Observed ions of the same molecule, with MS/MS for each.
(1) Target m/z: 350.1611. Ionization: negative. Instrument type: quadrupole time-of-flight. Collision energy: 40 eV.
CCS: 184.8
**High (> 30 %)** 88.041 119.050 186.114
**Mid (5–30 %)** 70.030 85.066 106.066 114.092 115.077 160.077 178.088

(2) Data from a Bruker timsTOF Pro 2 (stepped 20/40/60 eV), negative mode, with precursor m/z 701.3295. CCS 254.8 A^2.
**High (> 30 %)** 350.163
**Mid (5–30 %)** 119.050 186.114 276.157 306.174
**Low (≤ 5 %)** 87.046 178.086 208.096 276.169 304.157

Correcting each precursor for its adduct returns 351.1684 from 350.1611 as [M-H]-, 351.1684 from 701.3295 as [2M-H]-.
Q: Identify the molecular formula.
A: C18H25NO6
Q: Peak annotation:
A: from the [M-H]- precursor, 186.114 C9H16NO3-, 178.088 C10H12NO2-, 160.077 C10H10NO-, 119.050 C8H7O-, 88.041 C3H6NO2-
Q: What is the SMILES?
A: COc1ccc(CNC(=O)C(C)OCC2CCCCO2)cc1C(=O)O
Q: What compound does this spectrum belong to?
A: 2-methoxy-5-({2-[(oxan-2-yl)methoxy]propanamido}methyl)benzoic acid
